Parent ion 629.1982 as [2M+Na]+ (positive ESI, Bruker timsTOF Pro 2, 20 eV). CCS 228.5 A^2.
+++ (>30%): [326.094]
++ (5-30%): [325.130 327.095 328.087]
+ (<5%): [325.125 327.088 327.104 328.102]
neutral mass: 303.1041
formula: C15H17N3O2S
